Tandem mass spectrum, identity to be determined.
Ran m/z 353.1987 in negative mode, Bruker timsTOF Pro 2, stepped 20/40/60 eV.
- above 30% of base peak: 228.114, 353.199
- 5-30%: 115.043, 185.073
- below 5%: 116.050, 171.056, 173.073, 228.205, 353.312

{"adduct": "[M-H]-", "neutral_mass": "354.2056", "precursor_ion": "C20H25N4O2-", "fragments": "228.114 C13H14N3O-, 185.073 C11H9N2O-, 116.050 C8H6N-, 115.043 C8H5N-", "formula": "C20H26N4O2", "rdbe": "10", "groups": "amide; urea; benzene ring; indole; piperazine", "smiles": "O=C(NC1CCCCC1)N1CCN(C(=O)c2ccc3[nH]ccc3c2)CC1"}
